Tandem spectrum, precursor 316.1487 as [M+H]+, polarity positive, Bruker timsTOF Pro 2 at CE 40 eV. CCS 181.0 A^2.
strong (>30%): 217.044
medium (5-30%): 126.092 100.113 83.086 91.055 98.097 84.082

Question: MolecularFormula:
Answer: C17H21N3OS
Question: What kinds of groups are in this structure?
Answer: urea, benzene ring, piperidine, thiazole
Question: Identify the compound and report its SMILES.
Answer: CC1CCCN(C(=O)Nc2ncc(Cc3ccccc3)s2)C1
